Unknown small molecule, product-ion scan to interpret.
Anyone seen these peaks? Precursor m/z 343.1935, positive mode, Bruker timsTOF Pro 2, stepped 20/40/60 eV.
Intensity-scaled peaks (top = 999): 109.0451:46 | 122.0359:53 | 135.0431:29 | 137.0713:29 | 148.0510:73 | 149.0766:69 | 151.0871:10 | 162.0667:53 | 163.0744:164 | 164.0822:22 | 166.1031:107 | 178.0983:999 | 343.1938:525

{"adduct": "[M+H]+", "neutral_mass": "342.1856", "precursor_ion": "C19H24FN4O+", "fragments": "178.0983 C9H12N3O+, 166.1031 C10H13FN+, 163.0744 C8H9N3O+", "diagnostic_ions": "109.0451 = fluorobenzyl", "formula": "C19H23FN4O", "rdbe": "10", "groups": "urea; benzene ring; pyrrolidine; pyrimidine; aryl fluoride", "smiles": "CC(C)(C)c1ncc(NC(=O)N2CCCC2c2cccc(F)c2)cn1"}
